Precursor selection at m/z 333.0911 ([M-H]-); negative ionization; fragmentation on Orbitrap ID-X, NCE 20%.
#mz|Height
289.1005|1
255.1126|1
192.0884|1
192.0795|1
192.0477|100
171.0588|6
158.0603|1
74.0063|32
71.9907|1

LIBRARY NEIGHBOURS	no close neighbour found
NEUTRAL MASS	334.0987
FORMULA	C16H18N2O4S
FRAGMENTS	74.0063 C2H4NS-
SMILES	CC1(C)SC2C(NC(=O)Cc3ccccc3)C(=O)N2C1C(=O)O
NAME	penicillin g
MAIN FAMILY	Trichocomaceae
